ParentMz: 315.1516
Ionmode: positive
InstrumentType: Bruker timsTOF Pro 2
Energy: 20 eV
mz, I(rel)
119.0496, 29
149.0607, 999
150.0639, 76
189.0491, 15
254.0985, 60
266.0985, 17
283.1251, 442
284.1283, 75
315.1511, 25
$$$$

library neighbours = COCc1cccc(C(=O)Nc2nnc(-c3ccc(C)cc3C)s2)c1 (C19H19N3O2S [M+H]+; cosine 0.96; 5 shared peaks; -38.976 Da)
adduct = [M+H]+
candidate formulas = C12H27ClN2O3S (+3.9 ppm), C18H19FN2O2 (+4.0 ppm), C14H25ClF2O3 (-5.4 ppm), C10H23FN4O4S (+6.1 ppm); 40 CHNOPSFCl formulas within 10 ppm
formula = C18H19FN2O2
name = N-(5-fluoro-1,2,3,4-tetrahydroisoquinolin-6-yl)-2-(methoxymethyl)benzamide
smiles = O=C(Nc1ccc2c(c1F)CCNC2)c1ccccc1COC
